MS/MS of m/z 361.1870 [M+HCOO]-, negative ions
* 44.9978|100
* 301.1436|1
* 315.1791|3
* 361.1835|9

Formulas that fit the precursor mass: C16H28O6 (+0.7 ppm), C14H28ClF3N2 (-1.6 ppm), C17H32OS2 (-2.1 ppm), C17H24N4O2 (-3.6 ppm), C13H20N10 (+4.9 ppm); 12 CHNOPSFCl formulas within 5 ppm. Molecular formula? C16H28O6. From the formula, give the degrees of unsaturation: 3. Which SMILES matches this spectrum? CC(C)=CC1C(COC2OC(CO)C(O)C(O)C2O)C1(C)C. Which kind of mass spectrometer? Orbitrap ID-X. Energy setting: stepped or merged NCE 15/20/60.
